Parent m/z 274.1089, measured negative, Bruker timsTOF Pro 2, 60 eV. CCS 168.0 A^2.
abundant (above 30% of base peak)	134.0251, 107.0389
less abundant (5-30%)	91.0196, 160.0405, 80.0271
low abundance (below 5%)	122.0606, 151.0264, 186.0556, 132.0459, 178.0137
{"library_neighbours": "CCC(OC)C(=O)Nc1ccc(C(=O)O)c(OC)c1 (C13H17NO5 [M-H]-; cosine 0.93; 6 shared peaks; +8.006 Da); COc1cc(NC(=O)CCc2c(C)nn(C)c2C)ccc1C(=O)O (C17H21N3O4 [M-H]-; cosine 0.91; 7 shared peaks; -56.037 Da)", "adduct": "[M-H]-", "neutral_mass": "275.1158", "candidate_formulas": "C7H19ClFN5O3 (+0.5 ppm), C15H17NO4 (+1.5 ppm), C13H19F2NOS (+2.3 ppm), C8H14F5N5 (-2.8 ppm); 18 CHNOPSFCl formulas within 10 ppm", "formula": "C15H17NO4", "smiles": "COc1cc(NC(=O)C2CC=CCC2)ccc1C(=O)O", "name": "4-(cyclohex-3-ene-1-amido)-2-methoxybenzoic acid"}
